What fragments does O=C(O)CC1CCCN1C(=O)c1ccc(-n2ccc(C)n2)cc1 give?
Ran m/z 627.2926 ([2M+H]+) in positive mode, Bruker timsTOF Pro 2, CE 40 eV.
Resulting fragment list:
314.1512   54 "C17H20N3O3+" | 296.1406   11 "C17H18N3O2+" | 254.1292   2 "C15H16N3O+" | 203.0820   5 | 185.0719   100 "C11H9N2O+"
CCS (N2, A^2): 242.3
